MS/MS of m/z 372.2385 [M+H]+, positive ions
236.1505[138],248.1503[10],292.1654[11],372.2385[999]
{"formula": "C20H29N5O2", "fragments": "236.1505 C11H18N5O+", "smiles": "Cc1nc(C(=O)N2CC=CCC23CCOCC3)nc(N2CCC(N)C2)c1C", "instrument": "Orbitrap ID-X", "collision_energy": "20% (normalized)"}
